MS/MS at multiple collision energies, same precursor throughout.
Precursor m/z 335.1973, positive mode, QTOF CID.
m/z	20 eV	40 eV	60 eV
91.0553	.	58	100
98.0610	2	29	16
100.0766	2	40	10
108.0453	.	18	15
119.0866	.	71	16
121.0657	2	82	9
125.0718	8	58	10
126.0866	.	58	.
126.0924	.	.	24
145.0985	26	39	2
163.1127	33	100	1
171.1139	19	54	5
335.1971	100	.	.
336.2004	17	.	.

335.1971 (C18H27N2O4+) rules the low-energy spectrum, and 91.0553 (C7H7+) rules the high-energy one.
{"adduct": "[M+H]+", "fragments": "171.1139 C8H15N2O2+, 163.1127 C11H15O+, 145.0985 C6H13N2O2+, 126.0924 C7H12NO+, 125.0718 C6H9N2O+, 121.0657 C8H9O+, 119.0866 C9H11+, 108.0453 C6H6NO+", "formula": "C18H26N2O4", "name": "4-hydroxy-1-{2-[3-(propan-2-yl)phenoxy]propanoyl}piperidine-4-carboxamide", "smiles": "CC(Oc1cccc(C(C)C)c1)C(=O)N1CCC(O)(C(N)=O)CC1"}
